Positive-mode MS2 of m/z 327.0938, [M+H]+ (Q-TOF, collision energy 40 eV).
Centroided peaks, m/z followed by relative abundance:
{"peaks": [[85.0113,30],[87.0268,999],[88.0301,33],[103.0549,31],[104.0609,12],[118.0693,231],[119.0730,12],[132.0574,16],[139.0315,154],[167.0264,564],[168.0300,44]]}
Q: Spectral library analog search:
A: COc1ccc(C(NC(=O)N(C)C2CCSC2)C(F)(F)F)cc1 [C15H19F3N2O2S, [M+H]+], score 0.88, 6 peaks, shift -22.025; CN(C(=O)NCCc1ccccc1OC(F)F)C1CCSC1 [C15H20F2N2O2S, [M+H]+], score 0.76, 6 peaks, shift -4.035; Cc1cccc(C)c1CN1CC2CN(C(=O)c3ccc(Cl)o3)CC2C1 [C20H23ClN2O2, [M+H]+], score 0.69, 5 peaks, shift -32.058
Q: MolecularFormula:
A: C15H19ClN2O2S
Q: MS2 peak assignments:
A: 167.0264 C9H8ClO+; 139.0315 C8H8Cl+; 118.0693 C5H12NS+; 103.0549 C8H7+; 87.0268 C4H7S+
Q: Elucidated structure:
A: CN(C(=O)NCc1cc(Cl)cc2c1OCC2)C1CCSC1
